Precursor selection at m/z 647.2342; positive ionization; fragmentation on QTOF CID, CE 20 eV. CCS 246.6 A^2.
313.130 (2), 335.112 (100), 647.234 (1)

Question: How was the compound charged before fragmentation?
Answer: [2M+Na]+
Question: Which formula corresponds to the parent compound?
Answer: C16H16N4O3
Question: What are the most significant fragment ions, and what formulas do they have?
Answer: 335.112 C16H16N4NaO3+
